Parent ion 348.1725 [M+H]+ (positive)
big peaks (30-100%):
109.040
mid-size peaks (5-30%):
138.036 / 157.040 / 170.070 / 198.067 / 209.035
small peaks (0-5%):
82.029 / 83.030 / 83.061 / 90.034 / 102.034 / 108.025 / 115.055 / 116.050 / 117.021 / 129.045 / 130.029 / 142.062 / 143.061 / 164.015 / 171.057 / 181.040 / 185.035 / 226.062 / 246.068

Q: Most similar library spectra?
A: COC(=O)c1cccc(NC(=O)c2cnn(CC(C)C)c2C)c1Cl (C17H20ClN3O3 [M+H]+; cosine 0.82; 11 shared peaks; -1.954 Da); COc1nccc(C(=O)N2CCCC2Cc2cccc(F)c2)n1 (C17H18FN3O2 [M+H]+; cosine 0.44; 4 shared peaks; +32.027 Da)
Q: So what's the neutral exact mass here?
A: 347.1645
Q: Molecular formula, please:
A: C18H22FN3O3
Q: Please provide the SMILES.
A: CCC(CC)n1ncc(C(=O)Nc2cccc(C(=O)OC)c2F)c1C
Q: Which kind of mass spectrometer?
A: Bruker timsTOF Pro 2
Q: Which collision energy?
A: 60 eV
Q: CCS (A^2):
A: 181.0
